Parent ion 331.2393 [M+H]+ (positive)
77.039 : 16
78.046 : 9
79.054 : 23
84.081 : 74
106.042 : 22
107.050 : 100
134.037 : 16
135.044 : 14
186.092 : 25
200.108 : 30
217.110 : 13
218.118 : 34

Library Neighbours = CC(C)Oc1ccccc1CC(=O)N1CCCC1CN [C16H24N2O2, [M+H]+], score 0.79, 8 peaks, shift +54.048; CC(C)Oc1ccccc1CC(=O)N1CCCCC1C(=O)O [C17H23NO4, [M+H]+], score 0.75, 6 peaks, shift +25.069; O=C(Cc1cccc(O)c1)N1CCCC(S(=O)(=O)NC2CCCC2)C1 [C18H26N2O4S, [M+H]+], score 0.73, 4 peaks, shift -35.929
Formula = C20H30N2O2
Diagnostic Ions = 77.039 = phenyl
Groups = amide; tertiary amine; benzene ring; pyrrolidine
Smiles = CC(C)Oc1ccccc1CC(=O)N1CCCC1CN1CCCC1
Instrument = Bruker timsTOF Pro 2
Collision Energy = 60 eV
